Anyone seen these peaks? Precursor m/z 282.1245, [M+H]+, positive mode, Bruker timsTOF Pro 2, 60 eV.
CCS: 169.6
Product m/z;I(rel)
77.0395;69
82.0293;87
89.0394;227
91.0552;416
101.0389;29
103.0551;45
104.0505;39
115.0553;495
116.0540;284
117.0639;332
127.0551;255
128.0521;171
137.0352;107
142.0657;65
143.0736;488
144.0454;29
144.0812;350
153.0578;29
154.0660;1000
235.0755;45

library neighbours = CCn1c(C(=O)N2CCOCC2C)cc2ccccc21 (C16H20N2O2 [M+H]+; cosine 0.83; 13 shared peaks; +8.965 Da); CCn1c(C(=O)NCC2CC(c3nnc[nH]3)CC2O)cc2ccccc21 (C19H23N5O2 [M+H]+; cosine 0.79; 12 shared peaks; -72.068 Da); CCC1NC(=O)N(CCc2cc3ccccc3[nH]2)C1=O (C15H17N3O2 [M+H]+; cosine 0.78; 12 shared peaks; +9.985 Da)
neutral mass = 281.1164
formula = C16H15N3O2
precursor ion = C16H16N3O2+
fragments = 154.0660 C11H8N+; 144.0812 C10H10N+; 143.0736 C10H9N+; 127.0551 C10H7+; 115.0553 C9H7+
diagnostic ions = 77.0395 = phenyl
smiles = CCn1c(C(=O)Nc2cnccc2O)cc2ccccc21
